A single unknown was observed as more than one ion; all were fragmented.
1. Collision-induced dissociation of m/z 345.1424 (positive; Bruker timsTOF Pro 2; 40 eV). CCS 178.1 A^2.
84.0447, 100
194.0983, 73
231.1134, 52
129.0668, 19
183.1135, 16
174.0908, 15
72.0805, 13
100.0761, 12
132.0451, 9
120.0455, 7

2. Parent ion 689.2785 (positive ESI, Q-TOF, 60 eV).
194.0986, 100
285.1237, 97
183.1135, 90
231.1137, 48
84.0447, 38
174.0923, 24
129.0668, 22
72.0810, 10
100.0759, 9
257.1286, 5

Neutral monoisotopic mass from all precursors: 344.1351 from 345.1424 as [M+H]+, 344.1356 from 689.2785 as [2M+H]+.
Q: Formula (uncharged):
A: C16H19F3N2O3
Q: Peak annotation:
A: from the [M+H]+ precursor, 231.1134 C13H15N2O2+, 174.0908 C11H12NO+, 129.0668 C5H9N2O2+, 84.0447 C4H6NO+, 72.0805 C4H10N+
Q: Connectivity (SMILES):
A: CCC(CNC(=O)C1CCC(=O)N1)Oc1ccccc1C(F)(F)F
